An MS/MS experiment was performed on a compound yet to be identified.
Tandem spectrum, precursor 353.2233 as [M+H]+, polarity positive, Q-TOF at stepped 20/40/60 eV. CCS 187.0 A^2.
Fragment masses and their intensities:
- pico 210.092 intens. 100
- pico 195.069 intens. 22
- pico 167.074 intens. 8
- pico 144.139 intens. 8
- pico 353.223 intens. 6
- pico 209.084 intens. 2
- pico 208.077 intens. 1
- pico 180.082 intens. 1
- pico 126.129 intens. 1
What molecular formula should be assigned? C22H28N2O2
SMILES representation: CCCC1(CO)CCN(C(=O)c2ccccc2Nc2ccc(C)cc2)C1
